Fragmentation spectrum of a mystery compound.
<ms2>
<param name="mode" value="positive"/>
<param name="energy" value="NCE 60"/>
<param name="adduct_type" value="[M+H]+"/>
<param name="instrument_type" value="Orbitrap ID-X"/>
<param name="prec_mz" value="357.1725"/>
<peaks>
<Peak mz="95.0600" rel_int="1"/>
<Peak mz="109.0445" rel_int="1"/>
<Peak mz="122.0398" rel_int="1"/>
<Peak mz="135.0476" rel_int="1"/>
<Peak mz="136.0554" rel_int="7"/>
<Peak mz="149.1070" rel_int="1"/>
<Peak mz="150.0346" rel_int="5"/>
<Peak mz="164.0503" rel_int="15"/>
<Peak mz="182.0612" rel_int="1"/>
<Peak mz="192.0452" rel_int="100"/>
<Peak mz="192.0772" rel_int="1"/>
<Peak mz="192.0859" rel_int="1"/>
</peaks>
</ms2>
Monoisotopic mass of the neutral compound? 356.1649
Suggest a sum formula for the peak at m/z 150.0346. C8H5FNO+
Which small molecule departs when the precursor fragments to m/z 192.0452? C9H15N3
What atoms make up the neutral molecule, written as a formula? C19H21FN4O2
Q: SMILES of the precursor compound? Cn1nccc1C1CCCN(C(=O)c2cc3c(cc2F)NC(=O)CC3)C1
